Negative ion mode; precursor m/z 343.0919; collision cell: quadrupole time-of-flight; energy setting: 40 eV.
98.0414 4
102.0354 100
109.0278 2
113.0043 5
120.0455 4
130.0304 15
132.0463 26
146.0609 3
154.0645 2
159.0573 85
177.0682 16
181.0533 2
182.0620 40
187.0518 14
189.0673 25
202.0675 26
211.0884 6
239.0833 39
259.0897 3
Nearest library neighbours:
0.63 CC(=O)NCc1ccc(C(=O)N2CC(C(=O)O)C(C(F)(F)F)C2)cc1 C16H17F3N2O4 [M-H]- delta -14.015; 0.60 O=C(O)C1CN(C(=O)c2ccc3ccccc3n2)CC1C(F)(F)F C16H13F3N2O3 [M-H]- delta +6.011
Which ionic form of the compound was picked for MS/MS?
[M-H]-
Which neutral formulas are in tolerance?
C10H13FN8O5 (-0.3 ppm), C15H15F3N2O4 (+2.3 ppm), C14H18F5O2P (+7.9 ppm), C10H22ClFN6S2 (-8.2 ppm); 94 CHNOPSFCl formulas within 10 ppm
Best-fit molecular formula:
C15H15F3N2O4
What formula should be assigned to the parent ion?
C15H14F3N2O4-
Determine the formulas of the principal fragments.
189.0673 C10H9N2O2-; 187.0518 C10H7N2O2-; 120.0455 C7H6NO-; 113.0043 C5H2FO2-; 102.0354 C7H4N-
Moieties:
carboxylic acid; amide; benzene ring; pyrrolidine; trifluoromethyl
Proposed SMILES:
c1ccc(C(=O)N2CC(C(=O)O)C(C(F)(F)F)C2)cc1C(=O)NC
Compound:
(3S,4S)-1-[3-(methylcarbamoyl)benzoyl]-4-(trifluoromethyl)pyrrolidine-3-carboxylic acid
